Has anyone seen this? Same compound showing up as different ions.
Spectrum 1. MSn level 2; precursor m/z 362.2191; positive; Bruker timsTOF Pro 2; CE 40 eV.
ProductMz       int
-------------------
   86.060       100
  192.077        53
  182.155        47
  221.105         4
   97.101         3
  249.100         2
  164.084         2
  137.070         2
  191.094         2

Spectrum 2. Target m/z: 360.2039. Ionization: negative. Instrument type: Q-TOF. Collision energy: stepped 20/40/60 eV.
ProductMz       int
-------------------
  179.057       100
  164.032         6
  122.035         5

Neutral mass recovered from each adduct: 361.2118 from 362.2191 as [M+H]+; 361.2112 from 360.2039 as [M-H]-.
1. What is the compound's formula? C18H27N5O3
2. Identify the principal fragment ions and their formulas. from the [M+H]+ precursor, 221.105 C10H13N4O2+, 192.077 C9H10N3O2+, 182.155 C11H20NO+, 97.101 C7H13+, 86.060 C4H8NO+
3. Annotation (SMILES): Cn1c(=O)c2c(ncn2CCCC(=O)NC2CCCCCC2)n(C)c1=O
